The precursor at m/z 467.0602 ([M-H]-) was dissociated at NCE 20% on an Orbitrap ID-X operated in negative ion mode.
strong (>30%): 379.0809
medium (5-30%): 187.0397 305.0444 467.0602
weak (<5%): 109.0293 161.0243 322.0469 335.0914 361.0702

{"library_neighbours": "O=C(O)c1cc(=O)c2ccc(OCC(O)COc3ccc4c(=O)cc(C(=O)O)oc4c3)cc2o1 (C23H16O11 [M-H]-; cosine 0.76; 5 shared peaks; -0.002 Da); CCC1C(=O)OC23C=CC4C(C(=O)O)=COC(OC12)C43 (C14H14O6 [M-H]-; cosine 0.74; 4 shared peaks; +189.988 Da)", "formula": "C23H16O11", "class": "Benzopyrans / 1-benzopyrans", "smiles": "O=C(O)c1cc(=O)c2c(OCC(O)COc3cccc4oc(C(=O)O)cc(=O)c34)cccc2o1", "name": "cromolyn"}
